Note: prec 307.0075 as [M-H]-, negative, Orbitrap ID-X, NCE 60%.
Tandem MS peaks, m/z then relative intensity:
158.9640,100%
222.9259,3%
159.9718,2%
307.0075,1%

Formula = C11H14Cl2N2O2S
Groups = aniline nitrogen, sulfonamide, benzene ring, piperidine, aryl chloride
Name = (3,4-dichlorophenyl)(piperidylsulfonyl)amine
Smiles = O=S(=O)(Nc1ccc(Cl)c(Cl)c1)N1CCCCC1
